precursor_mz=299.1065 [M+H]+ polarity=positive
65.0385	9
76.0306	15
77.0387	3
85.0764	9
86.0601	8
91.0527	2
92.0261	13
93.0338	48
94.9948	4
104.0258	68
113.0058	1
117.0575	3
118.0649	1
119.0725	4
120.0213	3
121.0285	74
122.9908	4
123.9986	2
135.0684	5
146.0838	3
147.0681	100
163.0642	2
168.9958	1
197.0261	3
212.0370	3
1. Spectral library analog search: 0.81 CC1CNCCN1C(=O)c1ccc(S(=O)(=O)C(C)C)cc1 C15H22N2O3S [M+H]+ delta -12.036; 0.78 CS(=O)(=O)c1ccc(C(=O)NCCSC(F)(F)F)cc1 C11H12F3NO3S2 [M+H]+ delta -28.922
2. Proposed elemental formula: C13H18N2O4S
3. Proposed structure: CCS(=O)(=O)c1ccc(C(=O)NCCNC(C)=O)cc1
4. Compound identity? N-(2-{[4-(ethanesulfonyl)phenyl]formamido}ethyl)acetamide
5. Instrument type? Bruker timsTOF Pro 2
6. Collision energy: 60 eV
7. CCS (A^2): 175.5
